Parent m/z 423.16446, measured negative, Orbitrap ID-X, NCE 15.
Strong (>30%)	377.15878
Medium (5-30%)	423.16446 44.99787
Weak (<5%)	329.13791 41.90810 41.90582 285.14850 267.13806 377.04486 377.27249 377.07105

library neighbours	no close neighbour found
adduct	[M+HCOO]-
candidate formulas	C21H25ClF2N2 (-3.1 ppm), C20H26O7 (-4.2 ppm), C12H28ClFN4O6 (-5.0 ppm); 43 CHNOPSFCl formulas within 5 ppm
formula	C20H26O7
fragments	377.15878 C20H25O7-; 329.13791 C19H21O5-; 44.99787 CHO2-
smiles	CC1CC2OCC3(O)CCC(O)C(C14CC(c1ccoc1)OC4=O)C23CO
name	challenge-201
